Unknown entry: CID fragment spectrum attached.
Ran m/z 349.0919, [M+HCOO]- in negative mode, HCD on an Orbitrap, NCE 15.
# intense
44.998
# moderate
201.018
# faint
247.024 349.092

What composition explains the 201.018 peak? C11H5O4-
Which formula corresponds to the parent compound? C16H16O6
Degrees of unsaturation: 9
NPClassifier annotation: Shikimates and Phenylpropanoids / Coumarins
Please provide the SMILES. CC(C)(O)C(O)COc1c2ccoc2cc2oc(=O)ccc12
Any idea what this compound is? Oxypeucedanin
Which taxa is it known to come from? Prangos pabularia, Prangos latiloba, among others
